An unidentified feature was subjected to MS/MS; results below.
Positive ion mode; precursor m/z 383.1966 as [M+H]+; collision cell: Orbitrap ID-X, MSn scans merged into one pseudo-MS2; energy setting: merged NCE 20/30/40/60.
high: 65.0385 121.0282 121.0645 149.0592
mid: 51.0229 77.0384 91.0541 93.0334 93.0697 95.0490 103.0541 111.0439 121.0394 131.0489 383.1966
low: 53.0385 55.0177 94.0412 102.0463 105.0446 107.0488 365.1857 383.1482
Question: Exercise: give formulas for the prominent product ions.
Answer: 149.0592 C9H9O2+, 121.0645 C8H9O+, 121.0394 C6H5N2O+, 121.0282 C7H5O2+, 103.0541 C8H7+, 95.0490 C6H7O+, 77.0384 C6H5+, 65.0385 C5H5+
Question: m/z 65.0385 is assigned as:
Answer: C5H5+
Question: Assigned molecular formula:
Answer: C22H26N2O4
Question: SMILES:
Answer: CCOc1ccc(N2CC(CNC(=O)c3ccccc3OCC)CC2=O)cc1
